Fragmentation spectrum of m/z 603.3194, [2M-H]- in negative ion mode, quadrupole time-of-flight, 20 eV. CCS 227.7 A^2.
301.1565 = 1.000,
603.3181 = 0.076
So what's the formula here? C17H22N2O3
Label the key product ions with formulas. 301.1565 C17H21N2O3-
